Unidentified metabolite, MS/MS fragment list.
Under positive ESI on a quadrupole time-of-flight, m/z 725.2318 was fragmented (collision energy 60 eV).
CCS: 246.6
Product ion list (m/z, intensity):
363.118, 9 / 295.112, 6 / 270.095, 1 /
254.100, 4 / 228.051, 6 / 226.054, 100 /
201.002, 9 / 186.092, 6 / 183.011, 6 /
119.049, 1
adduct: [2M+H]+
neutral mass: 362.1112
precursor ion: C30H41F4N4O8S2+
fragments: 363.118 C15H21F2N2O4S+, 183.011 C8H7O3S+
formula: C15H20F2N2O4S
rdbe: 6
groups: amide; sulfonamide; benzene ring; pyrrolidine
smiles: CCNS(=O)(=O)c1ccc(C)c(C(=O)N2CCC(OC(F)F)C2)c1
